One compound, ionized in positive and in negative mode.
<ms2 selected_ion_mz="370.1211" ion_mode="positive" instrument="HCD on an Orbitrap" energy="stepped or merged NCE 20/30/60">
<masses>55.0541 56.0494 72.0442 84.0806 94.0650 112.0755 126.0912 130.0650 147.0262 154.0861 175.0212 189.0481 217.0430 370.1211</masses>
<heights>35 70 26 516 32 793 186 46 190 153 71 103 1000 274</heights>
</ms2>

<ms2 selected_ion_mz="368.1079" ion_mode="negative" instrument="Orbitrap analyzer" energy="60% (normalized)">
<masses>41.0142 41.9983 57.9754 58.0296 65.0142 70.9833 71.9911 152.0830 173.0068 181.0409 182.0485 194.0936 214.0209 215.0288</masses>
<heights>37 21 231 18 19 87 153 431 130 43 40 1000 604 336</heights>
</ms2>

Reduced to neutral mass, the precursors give 369.1138 from 370.1211 as [M+H]+, 369.1152 from 368.1079 as [M-H]-.
Formula: C19H19N3O3S
Fragments: from the [M-H]- precursor, 215.0288 C11H7N2OS-; 214.0209 C11H6N2OS-
Smiles: CC(=O)N1CCC(C(=O)Nc2nc(-c3cc4ccccc4o3)cs2)CC1
